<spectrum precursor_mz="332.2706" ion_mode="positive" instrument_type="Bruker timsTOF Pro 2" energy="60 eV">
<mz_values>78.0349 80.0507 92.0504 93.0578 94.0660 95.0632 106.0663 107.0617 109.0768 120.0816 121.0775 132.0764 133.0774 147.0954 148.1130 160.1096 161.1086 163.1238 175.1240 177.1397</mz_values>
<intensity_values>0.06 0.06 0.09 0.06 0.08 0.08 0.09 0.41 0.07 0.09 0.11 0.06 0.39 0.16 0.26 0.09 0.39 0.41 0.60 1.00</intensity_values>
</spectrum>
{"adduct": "[M+H]+", "formula": "C20H33N3O", "smiles": "c1cc(N2CCCCC2)ncc1CNC1CCC(O)(C(C)C)CC1"}
